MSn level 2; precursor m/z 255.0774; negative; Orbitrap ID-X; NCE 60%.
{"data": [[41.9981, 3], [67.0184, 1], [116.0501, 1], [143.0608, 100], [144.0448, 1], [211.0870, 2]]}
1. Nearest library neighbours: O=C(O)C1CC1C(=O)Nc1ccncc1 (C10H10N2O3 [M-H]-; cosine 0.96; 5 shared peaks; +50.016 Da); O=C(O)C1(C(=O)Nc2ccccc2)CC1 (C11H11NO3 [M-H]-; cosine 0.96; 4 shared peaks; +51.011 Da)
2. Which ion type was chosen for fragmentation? [M-H]-
3. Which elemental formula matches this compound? C14H12N2O3
4. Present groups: carboxylic acid, amide, benzene ring, pyridine
5. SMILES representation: O=C(O)C1CC1C(=O)Nc1ccc2ncccc2c1
